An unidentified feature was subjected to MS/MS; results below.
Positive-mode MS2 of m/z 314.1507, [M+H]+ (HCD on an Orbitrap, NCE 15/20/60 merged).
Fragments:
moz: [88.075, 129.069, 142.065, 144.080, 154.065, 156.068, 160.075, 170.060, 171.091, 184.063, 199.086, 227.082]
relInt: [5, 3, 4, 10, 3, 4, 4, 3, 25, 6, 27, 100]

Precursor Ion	C17H20N3O3+
Fragments	227.082 C13H11N2O2+; 199.086 C12H11N2O+; 184.063 C11H8N2O+; 171.091 C11H11N2+; 88.075 C4H10NO+
Neutral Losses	C4H9NO (morpholine) to 227.082
Formula	C17H19N3O3
Groups	amide, benzene ring, morpholine
Smiles	Cc1ccccc1-c1ccc(=O)n(CC(=O)N2CCOCC2)n1
